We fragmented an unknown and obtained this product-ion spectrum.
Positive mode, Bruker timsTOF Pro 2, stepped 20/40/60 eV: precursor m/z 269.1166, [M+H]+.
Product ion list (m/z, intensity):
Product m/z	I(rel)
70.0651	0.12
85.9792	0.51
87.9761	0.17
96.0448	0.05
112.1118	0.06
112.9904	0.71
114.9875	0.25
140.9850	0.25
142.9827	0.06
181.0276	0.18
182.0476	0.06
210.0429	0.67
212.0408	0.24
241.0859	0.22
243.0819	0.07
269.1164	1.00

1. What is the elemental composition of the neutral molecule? C12H17ClN4O
2. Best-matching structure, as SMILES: CCCN(C(=O)c1ncncc1Cl)C1CCNC1
